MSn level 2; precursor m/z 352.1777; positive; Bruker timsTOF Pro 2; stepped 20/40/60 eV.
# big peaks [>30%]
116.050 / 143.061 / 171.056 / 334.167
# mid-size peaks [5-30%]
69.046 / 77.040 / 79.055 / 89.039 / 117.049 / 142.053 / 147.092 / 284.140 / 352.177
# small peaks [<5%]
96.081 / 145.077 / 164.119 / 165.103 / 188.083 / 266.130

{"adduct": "[M+H]+", "candidate_formulas": "C19H21N5O2 (+2.6 ppm), C15H29NO6S (-3.2 ppm), C17H20F3N5 (+9.5 ppm); 38 CHNOPSFCl formulas within 10 ppm", "formula": "C19H21N5O2", "groups": "amide, alcohol, benzene ring, pyrazole", "smiles": "n1ccc(-c2cccc(C(=O)NC3CC(Cn4cccn4)CC3O)c2)[nH]1", "name": "rac-N-[(1R,2R)-2-hydroxy-4-[(1H-pyrazol-1-yl)methyl]cyclopentyl]-3-(1H-pyrazol-3-yl)benzamide"}
